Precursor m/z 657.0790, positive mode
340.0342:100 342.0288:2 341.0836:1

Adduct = [2M+Na]+
Formula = C12H10F3N3O2S
Instrument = Bruker timsTOF Pro 2
Collision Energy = 20/40/60 eV combined
Ccs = 230.9
